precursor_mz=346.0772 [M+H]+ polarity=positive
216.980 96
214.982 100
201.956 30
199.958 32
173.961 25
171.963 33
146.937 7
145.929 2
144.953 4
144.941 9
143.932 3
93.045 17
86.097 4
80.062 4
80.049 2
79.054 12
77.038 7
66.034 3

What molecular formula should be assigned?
C13H20BrN3O3
Structure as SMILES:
CC(C)c1n[nH]c(C(=O)NC(C(=O)O)C(C)CC)c1Br
MS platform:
Bruker timsTOF Pro 2
Energy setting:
60 eV
CCS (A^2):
170.1
